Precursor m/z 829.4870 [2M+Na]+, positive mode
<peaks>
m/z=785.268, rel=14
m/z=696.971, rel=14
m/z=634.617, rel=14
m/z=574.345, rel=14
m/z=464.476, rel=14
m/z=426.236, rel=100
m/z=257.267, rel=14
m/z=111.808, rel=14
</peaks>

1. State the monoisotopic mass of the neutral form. 403.2471
2. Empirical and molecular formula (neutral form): C22H33N3O4
3. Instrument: Bruker timsTOF Pro 2
4. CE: 20 eV
5. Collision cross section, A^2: 280.0
